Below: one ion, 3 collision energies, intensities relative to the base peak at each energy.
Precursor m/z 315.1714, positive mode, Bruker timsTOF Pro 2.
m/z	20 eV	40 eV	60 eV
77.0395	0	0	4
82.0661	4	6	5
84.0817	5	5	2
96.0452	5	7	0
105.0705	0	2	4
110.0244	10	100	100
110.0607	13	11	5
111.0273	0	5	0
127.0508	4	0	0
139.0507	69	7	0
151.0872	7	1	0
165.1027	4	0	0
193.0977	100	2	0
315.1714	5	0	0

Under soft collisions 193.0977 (C10H13N2O2+) leads; under hard collisions 110.0244 (C5H4NO2+) leads.
How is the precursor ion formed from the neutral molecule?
[M+H]+
Formula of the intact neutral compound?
C18H22N2O3
Translate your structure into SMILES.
Cc1ccc(C)c(OC2CCN(C(=O)c3cc(C)on3)CC2)c1
